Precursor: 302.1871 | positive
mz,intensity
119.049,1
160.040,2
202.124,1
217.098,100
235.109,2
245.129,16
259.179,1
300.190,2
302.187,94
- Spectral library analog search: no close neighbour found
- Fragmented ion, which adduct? [M+H]+
- Candidate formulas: C10H23N9S (+0.4 ppm), C14H24FN3O3 (-1.1 ppm), C17H23N3O2 (+2.6 ppm), C15H28NO3P (-2.8 ppm), C16H28ClNO2 (-3.4 ppm); 15 CHNOPSFCl formulas within 10 ppm
- Write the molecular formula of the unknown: C17H23N3O2
- Losses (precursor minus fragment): C5H11N (piperidine) to 217.098
- Please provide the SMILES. O=C(NCc1cccc(C(=O)N2CCCCC2)c1)N1CCC1
- Instrument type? Bruker timsTOF Pro 2
- CE: 20 eV
- Collision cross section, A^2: 172.6
